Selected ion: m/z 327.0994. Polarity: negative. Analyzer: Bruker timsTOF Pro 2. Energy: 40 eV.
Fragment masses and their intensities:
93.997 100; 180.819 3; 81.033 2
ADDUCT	[M-H]-
FORMULA	C12H19F3N2O3S
PRECURSOR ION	C12H18F3N2O3S-
SMILES	CS(=O)(=O)N1CCC(C(=O)NC2(C(F)(F)F)CCC2)CC1
